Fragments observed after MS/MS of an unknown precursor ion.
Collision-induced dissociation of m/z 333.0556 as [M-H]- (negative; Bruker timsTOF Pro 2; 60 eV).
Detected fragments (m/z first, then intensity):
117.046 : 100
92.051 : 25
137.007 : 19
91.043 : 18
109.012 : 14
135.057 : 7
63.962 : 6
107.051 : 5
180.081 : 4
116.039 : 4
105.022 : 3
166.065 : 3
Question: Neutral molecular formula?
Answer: C15H14N2O5S
Question: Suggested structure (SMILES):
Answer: Cc1ccc(C(=O)O)cc1S(=O)(=O)Nc1ccccc1C(N)=O
